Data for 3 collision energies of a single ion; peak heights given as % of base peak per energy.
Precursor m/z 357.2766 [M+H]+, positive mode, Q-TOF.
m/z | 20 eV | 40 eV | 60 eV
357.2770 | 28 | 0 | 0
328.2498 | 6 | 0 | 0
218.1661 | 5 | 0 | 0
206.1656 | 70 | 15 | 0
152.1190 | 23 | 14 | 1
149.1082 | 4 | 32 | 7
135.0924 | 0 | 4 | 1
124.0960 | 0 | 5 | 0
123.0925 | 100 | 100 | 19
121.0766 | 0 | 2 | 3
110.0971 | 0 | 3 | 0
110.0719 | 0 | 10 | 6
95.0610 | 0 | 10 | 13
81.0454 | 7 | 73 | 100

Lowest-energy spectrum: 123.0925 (C7H11N2+) on top. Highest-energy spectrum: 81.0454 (C4H5N2+) on top.
1. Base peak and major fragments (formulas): 206.1656 C12H20N3+, 152.1190 C8H14N3+, 149.1082 C9H13N2+, 123.0925 C7H11N2+, 110.0719 C5H8N3+, 95.0610 C5H7N2+, 81.0454 C4H5N2+
2. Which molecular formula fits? C20H32N6
3. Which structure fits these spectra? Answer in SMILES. CC(C)n1cc(CNCC2CCCN(C3CC3)C2c2ccnn2C)cn1
